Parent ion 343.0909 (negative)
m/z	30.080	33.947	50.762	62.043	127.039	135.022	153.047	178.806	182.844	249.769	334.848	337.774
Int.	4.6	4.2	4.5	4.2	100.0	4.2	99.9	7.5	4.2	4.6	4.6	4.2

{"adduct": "[M-H]-", "neutral_mass": "344.0984", "formula": "C15H15F3N2O4", "precursor_ion": "C15H14F3N2O4-", "fragments": "153.047 C7H6FN2O-", "smiles": "O=C(O)c1ccc(C(=O)NC2CCCN(CC(F)(F)F)C2=O)cc1", "instrument": "Bruker timsTOF Pro 2", "collision_energy": "60 eV", "ccs": "206.1"}
